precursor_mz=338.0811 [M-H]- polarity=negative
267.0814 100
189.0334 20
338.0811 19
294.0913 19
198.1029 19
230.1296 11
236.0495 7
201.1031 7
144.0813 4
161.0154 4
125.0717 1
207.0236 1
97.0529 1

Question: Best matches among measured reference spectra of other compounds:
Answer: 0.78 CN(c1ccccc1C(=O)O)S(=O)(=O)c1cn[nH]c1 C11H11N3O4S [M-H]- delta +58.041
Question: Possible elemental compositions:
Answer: C14H17N3O5S (-1.5 ppm), C10H10F5N7O (+4.9 ppm), C9H15ClFN7O4 (+7.6 ppm); 82 CHNOPSFCl formulas within 10 ppm
Question: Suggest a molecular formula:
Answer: C14H17N3O5S
Question: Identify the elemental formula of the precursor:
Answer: C14H16N3O5S-
Question: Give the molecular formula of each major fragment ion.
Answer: 294.0913 C13H16N3O3S-; 236.0495 C10H10N3O2S-; 189.0334 C6H9N2O3S-
Question: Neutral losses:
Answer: CO2 (carbon dioxide) to 294.0913
Question: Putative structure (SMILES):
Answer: n1cc(S(=O)(=O)N(C)c2ccccc2C(=O)O)cn1CCOC
Question: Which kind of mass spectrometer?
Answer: Bruker timsTOF Pro 2
Question: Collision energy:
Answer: 20 eV
Question: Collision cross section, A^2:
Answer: 180.9
